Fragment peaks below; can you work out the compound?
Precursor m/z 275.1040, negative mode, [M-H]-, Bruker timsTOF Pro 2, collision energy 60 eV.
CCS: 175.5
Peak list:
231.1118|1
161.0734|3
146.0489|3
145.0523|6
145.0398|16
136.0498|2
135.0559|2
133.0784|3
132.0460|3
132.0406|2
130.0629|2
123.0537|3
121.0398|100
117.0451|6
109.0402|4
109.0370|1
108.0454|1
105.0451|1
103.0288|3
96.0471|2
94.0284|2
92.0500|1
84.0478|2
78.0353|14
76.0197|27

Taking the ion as [M-H]-, the neutral mass is 275.1040 + 1.0073 = 276.1113 Da.
10 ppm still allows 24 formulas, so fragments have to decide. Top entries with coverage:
C14H16N2O4 +1.0 ppm, 97%
C11H17FN2O5 -3.2 ppm, 92%
C8H17N6O3P +4.7 ppm, 94%
C12H13FN6O -8.0 ppm, 91%
Assigned: C14H16N2O4; ppm error +1.0; rings + double bonds 8.
Subformula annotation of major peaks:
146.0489 C8H6N2O-, loss of C6H9O3
133.0784 C8H9N2-, loss of C6H6O4
132.0460 C8H6NO-, loss of C6H9NO3
121.0398 C6H5N2O-, loss of C8H10O3
117.0451 C7H5N2-, loss of C7H10O4
78.0353 C5H4N-, loss of C9H11NO4
76.0197 C5H2N-, loss of C9H13NO4
Matched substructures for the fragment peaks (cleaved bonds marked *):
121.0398 *NC(=O)c1ccc(*)cn1
78.0353 *c1ccc(*)nc1
76.0197 *c1ccc(*)nc1
Conclusion: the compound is O=C(O)c1ccc(C(=O)NC2COC3(CCC3)C2)nc1, formula C14H16N2O4.
